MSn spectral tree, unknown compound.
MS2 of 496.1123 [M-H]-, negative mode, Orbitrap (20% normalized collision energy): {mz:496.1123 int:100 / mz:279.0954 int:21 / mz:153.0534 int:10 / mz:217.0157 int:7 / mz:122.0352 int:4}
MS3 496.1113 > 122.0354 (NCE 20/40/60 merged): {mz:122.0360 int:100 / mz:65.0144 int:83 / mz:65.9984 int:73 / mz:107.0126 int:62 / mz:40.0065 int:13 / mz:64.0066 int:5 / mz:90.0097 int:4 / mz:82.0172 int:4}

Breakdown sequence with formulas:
C23H22N5O4S2- -(C18H18N2O3S2)-> C5H4N3O-
Formula: C23H23N5O4S2. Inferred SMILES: CCc1ccc(-c2csc(Nc3ccc(S(=O)(=O)Nc4cc(OC)nc(OC)n4)cc3)n2)cc1.
